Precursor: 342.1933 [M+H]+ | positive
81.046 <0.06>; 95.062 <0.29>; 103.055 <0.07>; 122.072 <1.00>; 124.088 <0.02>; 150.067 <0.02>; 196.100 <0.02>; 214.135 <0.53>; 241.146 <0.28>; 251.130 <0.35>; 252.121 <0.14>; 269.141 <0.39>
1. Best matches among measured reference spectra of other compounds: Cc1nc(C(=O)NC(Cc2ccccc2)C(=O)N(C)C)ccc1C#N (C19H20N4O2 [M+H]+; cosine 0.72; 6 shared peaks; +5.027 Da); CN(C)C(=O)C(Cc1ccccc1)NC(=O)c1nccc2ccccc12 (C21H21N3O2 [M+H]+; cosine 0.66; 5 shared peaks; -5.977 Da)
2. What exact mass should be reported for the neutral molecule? 341.1852
3. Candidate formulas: C13H26F3N5S (-0.2 ppm), C18H23N5O2 (+2.5 ppm), C10H28ClN9S (-4.9 ppm), C13H29FN3O4P (-5.7 ppm), C15H27N5O2S (-7.4 ppm); 32 CHNOPSFCl formulas within 10 ppm
4. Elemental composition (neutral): C18H23N5O2
5. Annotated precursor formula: C18H24N5O2+
6. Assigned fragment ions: 269.141 C15H17N4O+; 251.130 C15H15N4+; 241.146 C14H17N4+; 214.135 C13H16N3+; 122.072 C6H8N3+; 103.055 C8H7+; 95.062 C5H7N2+; 81.046 C4H5N2+
7. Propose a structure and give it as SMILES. CNc1nc(C)cc(C(=O)NC(Cc2ccccc2)C(=O)N(C)C)n1
8. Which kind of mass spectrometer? Bruker timsTOF Pro 2
9. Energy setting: 40 eV
10. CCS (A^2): 191.2
